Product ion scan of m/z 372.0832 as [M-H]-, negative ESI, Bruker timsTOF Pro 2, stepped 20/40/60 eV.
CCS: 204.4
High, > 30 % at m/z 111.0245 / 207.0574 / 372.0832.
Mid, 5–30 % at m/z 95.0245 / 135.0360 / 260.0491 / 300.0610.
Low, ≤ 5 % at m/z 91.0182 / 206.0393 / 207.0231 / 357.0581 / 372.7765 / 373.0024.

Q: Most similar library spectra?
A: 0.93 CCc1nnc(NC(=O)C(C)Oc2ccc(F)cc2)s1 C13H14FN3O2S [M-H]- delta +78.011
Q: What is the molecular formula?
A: C18H16FN3O3S
Q: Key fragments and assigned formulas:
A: 300.0610 C15H11FN3OS-, 260.0491 C12H10N3O2S-
Q: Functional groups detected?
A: amide; methoxy; benzene ring; aryl fluoride
Q: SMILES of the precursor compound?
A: COc1ccc(-c2nsc(NC(=O)C(C)Oc3ccc(F)cc3)n2)cc1
